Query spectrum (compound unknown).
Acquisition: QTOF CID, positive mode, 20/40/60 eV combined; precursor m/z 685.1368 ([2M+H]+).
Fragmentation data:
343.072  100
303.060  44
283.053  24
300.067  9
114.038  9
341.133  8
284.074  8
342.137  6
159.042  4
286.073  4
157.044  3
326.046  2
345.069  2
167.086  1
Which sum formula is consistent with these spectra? C15H13F3N2O2S
Does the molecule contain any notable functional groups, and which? amide, benzene ring, thiophene, trifluoromethyl
Best-matching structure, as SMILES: Cc1sc(C(N)=O)cc1NC(=O)Cc1ccc(C(F)(F)F)cc1
Compound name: 5-methyl-4-{2-[4-(trifluoromethyl)phenyl]acetamido}thiophene-2-carboxamide
